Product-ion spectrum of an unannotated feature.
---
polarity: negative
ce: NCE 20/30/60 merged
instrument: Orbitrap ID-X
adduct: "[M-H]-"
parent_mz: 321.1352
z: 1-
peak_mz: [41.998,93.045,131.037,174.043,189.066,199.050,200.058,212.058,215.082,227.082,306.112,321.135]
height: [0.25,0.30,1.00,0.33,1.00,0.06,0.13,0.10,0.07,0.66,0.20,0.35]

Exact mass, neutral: 322.1430. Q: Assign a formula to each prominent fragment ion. 227.082 C13H11N2O2-, 189.066 C10H9N2O2-, 174.043 C9H6N2O2-, 93.045 C5H5N2-, 41.998 CNO-. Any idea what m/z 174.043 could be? C9H6N2O2-. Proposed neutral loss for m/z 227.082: C5H6N2. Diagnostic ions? 41.998 = cyanate. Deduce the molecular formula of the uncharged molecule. C18H18N4O2. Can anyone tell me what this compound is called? 6-methoxy-N-[1-(pyridin-2-yl)azetidin-3-yl]-1H-indole-2-carboxamide. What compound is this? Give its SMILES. COc1ccc2cc(C(=O)NC3CN(c4ccccn4)C3)[nH]c2c1.
